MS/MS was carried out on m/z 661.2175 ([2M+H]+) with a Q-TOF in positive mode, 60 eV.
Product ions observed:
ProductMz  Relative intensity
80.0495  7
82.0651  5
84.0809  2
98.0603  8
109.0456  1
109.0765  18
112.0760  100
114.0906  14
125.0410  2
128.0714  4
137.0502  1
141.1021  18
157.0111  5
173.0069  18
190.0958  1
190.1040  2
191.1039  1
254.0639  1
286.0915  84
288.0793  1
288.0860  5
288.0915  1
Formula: C14H19FN2O4S
Name: 1-(2-fluoro-4-methylbenzenesulfonyl)-2-(methoxymethyl)pyrrolidine-2-carboxamide
Smiles: COCC1(C(N)=O)CCCN1S(=O)(=O)c1ccc(C)cc1F
